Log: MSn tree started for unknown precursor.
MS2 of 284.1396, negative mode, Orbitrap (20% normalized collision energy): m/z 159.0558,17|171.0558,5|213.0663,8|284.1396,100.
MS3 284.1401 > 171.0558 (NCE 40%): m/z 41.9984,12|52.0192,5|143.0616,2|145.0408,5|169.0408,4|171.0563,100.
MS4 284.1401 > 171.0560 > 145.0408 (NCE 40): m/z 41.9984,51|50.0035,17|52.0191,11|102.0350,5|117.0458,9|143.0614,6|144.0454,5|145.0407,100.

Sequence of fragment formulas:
C16H18N3O2- -(C6H11NO)-> C10H7N2O- -(C2H2)-> C8H5N2O-
1. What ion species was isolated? [M-H]-
2. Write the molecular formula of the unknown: C16H19N3O2
3. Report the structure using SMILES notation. c1cccc2c(=O)[nH]c(CCCC(=O)NC3CC3C)nc12
